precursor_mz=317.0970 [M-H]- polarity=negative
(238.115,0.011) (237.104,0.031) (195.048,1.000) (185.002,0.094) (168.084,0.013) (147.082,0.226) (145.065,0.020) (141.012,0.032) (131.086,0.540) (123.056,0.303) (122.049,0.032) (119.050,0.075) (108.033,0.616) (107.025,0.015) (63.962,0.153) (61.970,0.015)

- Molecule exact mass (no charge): 318.1038
- Which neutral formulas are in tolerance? C10H17F3N2O6 (+1.3 ppm), C16H18N2O3S (+1.5 ppm), C13H22ClF3OS (+3.4 ppm), C17H11FN6 (+4.3 ppm), C9H15FN8O2S (+6.3 ppm); 64 CHNOPSFCl formulas within 10 ppm
- Anyone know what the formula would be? C16H18N2O3S
- Which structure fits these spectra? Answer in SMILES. c1c(NS(=O)(=O)c2ccc3c(c2)CCCC3)ccc(=O)n1C
- Identify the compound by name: N-(1-methyl-6-oxo-1,6-dihydropyridin-3-yl)-5,6,7,8-tetrahydronaphthalene-2-sulfonamide
- MS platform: Bruker timsTOF Pro 2
- CE: 60 eV
- Collision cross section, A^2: 178.3
